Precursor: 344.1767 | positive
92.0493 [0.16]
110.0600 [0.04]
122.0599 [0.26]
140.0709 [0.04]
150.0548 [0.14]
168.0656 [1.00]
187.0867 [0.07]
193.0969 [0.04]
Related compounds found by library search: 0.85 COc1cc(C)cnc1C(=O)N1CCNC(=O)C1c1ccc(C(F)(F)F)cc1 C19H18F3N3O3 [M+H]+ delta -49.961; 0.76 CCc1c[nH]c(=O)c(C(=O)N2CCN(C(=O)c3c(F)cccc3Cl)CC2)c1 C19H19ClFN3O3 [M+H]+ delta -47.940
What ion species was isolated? [M+H]+
Which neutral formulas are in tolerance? C19H22FN3O2 (-0.5 ppm), C13H30ClN3O3S (-0.6 ppm), C14H25N5O3S (+4.7 ppm); 22 CHNOPSFCl formulas within 5 ppm
Formula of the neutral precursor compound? C19H22FN3O2
What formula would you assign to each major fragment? 150.0548 C8H8NO2+; 122.0599 C7H8NO+; 92.0493 C6H6N+
Annotation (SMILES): COc1cc(C)cnc1C(=O)N1CCN(c2cccc(F)c2)CC1C
Instrument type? Orbitrap ID-X
Energy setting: NCE 30
